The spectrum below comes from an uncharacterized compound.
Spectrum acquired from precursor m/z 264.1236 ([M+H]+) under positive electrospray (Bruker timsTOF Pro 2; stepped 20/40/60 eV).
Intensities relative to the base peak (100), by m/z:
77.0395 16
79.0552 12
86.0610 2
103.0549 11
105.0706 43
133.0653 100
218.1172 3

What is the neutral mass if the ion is [M+H]+? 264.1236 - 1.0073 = 263.1163 Da.
formula_candidates=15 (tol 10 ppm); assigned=C14H17NO4; error=+2.1 ppm; rdbe=7
Taking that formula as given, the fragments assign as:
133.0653 C9H9O+, loss of C5H9NO3
105.0706 C8H9+, loss of C6H9NO4
103.0549 C8H7+, loss of C6H11NO4
77.0395 C6H5+, loss of C8H13NO4; phenyl
The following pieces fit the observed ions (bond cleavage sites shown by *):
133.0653 *C(=O)c1ccc(C)c(C)c1
105.0706 *c1ccc(C)c(C)c1
103.0549 *c1ccc(C)c(C)c1
Identity: rac-(2R,3S)-3-(3,4-dimethylbenzamido)oxolane-2-carboxylic acid, C14H17NO4, structure Cc1ccc(C(=O)NC2CCOC2C(=O)O)cc1C.
